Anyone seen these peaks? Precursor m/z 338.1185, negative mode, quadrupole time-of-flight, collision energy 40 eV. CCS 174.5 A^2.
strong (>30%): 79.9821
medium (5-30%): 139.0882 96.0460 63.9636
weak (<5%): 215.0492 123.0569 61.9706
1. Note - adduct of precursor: [M-H]-
2. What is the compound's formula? C15H21N3O4S
3. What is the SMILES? n1oc(C)c(C(C)NS(=O)(=O)N2CCCC2c2ccco2)c1C
4. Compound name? N-[1-(3,5-dimethyl-1,2-oxazol-4-yl)ethyl]-2-(furan-2-yl)pyrrolidine-1-sulfonamide
